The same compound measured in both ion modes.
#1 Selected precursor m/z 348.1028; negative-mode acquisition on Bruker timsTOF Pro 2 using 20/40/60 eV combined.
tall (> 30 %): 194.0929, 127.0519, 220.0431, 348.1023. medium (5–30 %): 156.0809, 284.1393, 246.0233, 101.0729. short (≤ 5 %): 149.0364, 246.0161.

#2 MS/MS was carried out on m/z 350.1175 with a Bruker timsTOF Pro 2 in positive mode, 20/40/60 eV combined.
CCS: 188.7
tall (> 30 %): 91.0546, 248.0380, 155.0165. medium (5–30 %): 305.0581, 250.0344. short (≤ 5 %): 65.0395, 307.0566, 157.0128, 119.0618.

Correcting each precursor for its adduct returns 349.1101 from 348.1028 as [M-H]-; 349.1102 from 350.1175 as [M+H]+.
1. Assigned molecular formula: C16H19N3O4S
2. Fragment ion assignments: from the [M+H]+ precursor, 305.0581 C14H13N2O4S+; 248.0380 C12H10NO3S+; 155.0165 C7H7O2S+; 91.0546 C7H7+
3. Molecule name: N-ethyl-2-{[1-(4-methylbenzenesulfonyl)-1H-pyrrol-3-yl]formamido}acetamide
4. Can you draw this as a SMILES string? CCNC(=O)CNC(=O)c1ccn(S(=O)(=O)c2ccc(C)cc2)c1
